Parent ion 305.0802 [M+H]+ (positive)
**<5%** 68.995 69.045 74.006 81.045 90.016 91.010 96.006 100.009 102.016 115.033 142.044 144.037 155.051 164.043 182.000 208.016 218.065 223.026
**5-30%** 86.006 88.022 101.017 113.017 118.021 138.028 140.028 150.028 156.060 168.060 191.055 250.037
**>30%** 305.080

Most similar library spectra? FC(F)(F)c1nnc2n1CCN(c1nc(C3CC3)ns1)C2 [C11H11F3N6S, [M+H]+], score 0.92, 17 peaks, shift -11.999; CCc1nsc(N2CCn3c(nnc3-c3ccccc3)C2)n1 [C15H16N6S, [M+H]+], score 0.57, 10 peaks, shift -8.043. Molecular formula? C10H11F3N6S. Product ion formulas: 191.055 C6H6F3N4+, 168.060 C7H10N3S+, 156.060 C6H10N3S+, 150.028 C4H3F3N3+, 138.028 C3H3F3N3+. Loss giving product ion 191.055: C4H6N2S. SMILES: CCc1nsc(N2CCn3c(nnc3C(F)(F)F)C2)n1. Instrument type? Bruker timsTOF Pro 2. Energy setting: 20/40/60 eV combined. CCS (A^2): 161.9.
